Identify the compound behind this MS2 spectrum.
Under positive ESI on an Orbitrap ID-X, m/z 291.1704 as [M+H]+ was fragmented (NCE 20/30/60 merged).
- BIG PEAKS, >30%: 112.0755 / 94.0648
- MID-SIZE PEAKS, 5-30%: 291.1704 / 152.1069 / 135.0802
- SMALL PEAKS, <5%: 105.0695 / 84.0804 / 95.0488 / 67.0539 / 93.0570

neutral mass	290.1630
precursor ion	C16H23N2O3+
fragments	152.1069 C9H14NO+, 112.0755 C6H10NO+, 94.0648 C6H8N+
formula	C16H22N2O3
rdbe	7
groups	amide, methoxy, secondary amine, benzene ring, pyrrolidine
smiles	COc1cccc(CCNC(=O)C2CC3OCCC3N2)c1
name	rac-(3aR,5R,6aR)-N-[2-(3-methoxyphenyl)ethyl]-hexahydro-2H-furo[3,2-b]pyrrole-5-carboxamide
